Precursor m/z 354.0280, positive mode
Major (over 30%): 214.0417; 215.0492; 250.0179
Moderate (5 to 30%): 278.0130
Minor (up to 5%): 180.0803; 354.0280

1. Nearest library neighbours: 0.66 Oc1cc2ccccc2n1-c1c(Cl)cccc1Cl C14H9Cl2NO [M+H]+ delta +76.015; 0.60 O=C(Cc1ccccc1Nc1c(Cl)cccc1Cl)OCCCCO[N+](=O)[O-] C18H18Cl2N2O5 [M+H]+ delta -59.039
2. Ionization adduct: [M+H]+
3. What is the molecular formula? C16H13Cl2NO4
4. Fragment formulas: 278.0130 C14H10Cl2NO+; 250.0179 C13H10Cl2N+; 214.0417 C13H9ClN+
5. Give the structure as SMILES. O=C(O)COC(=O)Cc1ccccc1Nc1c(Cl)cccc1Cl
6. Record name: Aceclofenac
7. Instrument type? Orbitrap ID-X
8. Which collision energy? NCE 15/20/60 merged
